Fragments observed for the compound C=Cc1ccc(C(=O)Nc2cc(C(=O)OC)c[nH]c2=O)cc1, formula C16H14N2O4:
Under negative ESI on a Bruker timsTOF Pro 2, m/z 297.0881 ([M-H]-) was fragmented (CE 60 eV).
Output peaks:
# BIG PEAKS (> 30 %)
134.0123 118.0170
# MID-SIZE PEAKS (5–30 %)
194.0613 193.0248 177.0298 171.0562 107.0252 106.0174
CCS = 175.3
